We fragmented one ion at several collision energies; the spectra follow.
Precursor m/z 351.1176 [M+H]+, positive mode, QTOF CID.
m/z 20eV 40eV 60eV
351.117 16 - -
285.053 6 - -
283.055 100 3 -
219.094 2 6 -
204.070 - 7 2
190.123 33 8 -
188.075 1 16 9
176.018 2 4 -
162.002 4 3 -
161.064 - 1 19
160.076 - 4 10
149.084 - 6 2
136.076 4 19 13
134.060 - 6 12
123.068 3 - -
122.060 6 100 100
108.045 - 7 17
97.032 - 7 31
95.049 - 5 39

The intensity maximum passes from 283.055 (C12H12FN2O3S+) at low energy to 122.060 (C7H8NO+) at high energy.
{"formula": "C17H19FN2O3S", "name": "N-(1-cyclopropylethyl)-5-fluoro-N-(4-methoxyphenyl)pyridine-3-sulfonamide", "smiles": "COc1ccc(N(C(C)C2CC2)S(=O)(=O)c2cncc(F)c2)cc1"}
